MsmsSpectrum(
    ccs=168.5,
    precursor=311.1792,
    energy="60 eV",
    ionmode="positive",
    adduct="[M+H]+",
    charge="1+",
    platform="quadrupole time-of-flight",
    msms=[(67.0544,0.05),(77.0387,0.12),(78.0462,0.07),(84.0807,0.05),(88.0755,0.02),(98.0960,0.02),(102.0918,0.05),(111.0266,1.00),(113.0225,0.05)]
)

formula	C16H26N2O2S
smiles	C(=O)(CCc1ccc(C)s1)N1CC(C)N(CCO)C(C)C1
